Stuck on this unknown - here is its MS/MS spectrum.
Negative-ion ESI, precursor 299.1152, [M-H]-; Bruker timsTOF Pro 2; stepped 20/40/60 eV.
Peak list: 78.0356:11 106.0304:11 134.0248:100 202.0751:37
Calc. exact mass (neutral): 300.1222. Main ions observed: 202.0751 C11H10N2O2-, 134.0248 C7H4NO2-, 106.0304 C6H4NO-, 78.0356 C5H4N-. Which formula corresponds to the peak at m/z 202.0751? C11H10N2O2-. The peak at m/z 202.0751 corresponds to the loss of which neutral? C4H5N2O. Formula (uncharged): C15H16N4O3. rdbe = 10. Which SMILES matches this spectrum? c1(COc2ccc(NC(=O)C(C)(C)C#N)cc2)nnc(C)o1.
